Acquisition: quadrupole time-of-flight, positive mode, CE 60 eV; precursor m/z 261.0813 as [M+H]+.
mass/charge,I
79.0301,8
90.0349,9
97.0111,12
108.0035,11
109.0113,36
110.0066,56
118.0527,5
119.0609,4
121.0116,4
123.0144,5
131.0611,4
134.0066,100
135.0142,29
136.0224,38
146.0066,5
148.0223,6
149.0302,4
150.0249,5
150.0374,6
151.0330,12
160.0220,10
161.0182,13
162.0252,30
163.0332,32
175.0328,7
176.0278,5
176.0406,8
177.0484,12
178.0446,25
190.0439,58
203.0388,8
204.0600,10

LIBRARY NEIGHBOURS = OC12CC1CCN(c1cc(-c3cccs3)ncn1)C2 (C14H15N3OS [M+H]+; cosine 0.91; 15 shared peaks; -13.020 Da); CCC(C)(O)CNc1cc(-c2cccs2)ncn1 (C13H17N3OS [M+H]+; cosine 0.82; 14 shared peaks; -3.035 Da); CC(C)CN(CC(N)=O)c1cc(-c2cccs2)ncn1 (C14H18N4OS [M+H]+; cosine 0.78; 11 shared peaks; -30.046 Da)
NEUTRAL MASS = 260.0732
FORMULA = C12H12N4OS
PRECURSOR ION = C12H13N4OS+
GROUPS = lactam, piperazine, thiophene, pyrimidine
SMILES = O=C1CN(c2cc(-c3cccs3)ncn2)CCN1
